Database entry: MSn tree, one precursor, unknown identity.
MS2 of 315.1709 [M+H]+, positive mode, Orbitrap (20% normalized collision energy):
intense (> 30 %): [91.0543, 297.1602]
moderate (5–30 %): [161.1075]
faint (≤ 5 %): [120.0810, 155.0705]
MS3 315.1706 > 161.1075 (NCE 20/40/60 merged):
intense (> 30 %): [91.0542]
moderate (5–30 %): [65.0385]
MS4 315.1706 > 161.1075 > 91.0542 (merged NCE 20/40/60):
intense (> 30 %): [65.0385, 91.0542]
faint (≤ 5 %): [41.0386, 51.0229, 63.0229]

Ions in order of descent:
C18H23N2O3+ -(C8H10O3)-> C10H13N2+ -(C3H6N2)-> C7H7+
Formula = C18H22N2O3
Smiles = C1CCCC(C(=O)N(CCC#N)Cc2ccccc2)C1C(=O)O
